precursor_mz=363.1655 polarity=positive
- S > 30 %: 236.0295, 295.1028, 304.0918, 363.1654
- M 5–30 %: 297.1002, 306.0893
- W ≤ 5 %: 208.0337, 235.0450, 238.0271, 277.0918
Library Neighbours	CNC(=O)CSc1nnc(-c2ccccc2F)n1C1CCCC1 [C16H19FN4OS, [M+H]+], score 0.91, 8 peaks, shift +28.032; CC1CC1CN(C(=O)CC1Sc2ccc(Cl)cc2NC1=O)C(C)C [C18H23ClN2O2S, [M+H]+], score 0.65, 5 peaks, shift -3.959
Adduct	[M+H]+
Formula	C18H23FN4OS
Smiles	CC(C)NC(=O)CSc1nnc(-c2ccccc2F)n1C1CCCC1
Name	2-{[4-cyclopentyl-5-(2-fluorophenyl)-4H-1,2,4-triazol-3-yl]sulfanyl}-N-(propan-2-yl)acetamide
Instrument	Bruker timsTOF Pro 2
Collision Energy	20 eV
Ccs	189.0
